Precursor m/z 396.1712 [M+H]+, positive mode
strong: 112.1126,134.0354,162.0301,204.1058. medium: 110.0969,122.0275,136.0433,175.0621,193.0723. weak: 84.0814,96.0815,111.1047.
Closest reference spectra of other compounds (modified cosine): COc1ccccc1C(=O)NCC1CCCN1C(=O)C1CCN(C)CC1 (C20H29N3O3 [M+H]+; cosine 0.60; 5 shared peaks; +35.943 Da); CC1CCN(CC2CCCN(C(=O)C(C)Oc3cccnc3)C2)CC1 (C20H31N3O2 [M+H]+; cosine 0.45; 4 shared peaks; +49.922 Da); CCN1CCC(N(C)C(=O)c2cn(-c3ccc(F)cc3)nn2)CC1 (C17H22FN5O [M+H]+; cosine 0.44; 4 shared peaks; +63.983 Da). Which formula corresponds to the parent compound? C17H25N5O4S. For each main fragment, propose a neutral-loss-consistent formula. 162.0301 C7H4N3O2+, 134.0354 C6H4N3O+, 112.1126 C7H14N+. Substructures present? amide, sulfonamide, pyridine, piperidine, imidazole. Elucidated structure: CCS(=O)(=O)N1CCC(C(C)N(C)C(=O)c2ccc3[nH]c(=O)[nH]c3n2)CC1. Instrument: Bruker timsTOF Pro 2. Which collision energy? 40 eV. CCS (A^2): 187.2.
